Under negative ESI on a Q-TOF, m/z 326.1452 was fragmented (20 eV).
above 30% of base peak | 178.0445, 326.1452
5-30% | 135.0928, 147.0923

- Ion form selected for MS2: [M-H]-
- Anyone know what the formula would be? C17H21N5S
- Key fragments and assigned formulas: 178.0445 C8H8N3S-, 147.0923 C9H11N2-, 135.0928 C8H11N2-
- SMILES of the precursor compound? c12ccsc1nc(CC)nc2N1CCCC1c1nc(C)c(C)[nH]1
